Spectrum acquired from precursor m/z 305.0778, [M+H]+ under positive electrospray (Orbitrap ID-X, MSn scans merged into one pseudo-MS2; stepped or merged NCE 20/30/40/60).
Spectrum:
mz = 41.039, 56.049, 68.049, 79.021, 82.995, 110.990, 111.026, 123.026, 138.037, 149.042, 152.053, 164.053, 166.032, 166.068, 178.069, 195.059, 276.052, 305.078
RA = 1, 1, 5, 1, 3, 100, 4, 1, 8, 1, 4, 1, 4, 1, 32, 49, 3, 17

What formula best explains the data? C15H16N2OS2. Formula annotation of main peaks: 195.059 C9H11N2OS+; 178.069 C10H12NS+; 138.037 C7H8NS+; 110.990 C5H3OS+; 68.049 C4H6N+. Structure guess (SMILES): O=C(c1ccsc1)N1CC(N2CCc3sccc3C2)C1.
